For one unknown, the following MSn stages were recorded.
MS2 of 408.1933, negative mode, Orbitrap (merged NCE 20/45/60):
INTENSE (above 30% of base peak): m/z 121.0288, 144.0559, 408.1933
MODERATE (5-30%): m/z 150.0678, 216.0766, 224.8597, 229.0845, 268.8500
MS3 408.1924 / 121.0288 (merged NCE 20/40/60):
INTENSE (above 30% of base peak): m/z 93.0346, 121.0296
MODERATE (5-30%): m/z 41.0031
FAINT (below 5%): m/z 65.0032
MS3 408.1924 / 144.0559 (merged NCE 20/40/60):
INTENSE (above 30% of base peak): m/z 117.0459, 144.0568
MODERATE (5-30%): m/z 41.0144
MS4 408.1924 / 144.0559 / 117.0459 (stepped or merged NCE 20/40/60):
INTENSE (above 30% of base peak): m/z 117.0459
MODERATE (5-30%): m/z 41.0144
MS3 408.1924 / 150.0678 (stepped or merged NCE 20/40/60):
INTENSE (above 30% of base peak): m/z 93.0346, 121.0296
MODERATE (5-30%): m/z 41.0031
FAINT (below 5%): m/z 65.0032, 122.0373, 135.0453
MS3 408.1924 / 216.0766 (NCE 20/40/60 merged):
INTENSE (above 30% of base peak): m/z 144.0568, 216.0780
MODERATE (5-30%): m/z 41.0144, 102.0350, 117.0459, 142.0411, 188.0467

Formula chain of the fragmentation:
C23H26N3O4-, minus C15H20O4 gives C8H6N3-, minus CHN gives C7H5N2-
C23H26N3O4-, minus C12H16O2 gives C11H10N3O2-
ADDUCT	[M-H]-
FORMULA	C23H27N3O4
SMILES	CCOC(=O)c1nc(NCCc2ccc(OCC)c(OCC)c2)c2ccccc2n1
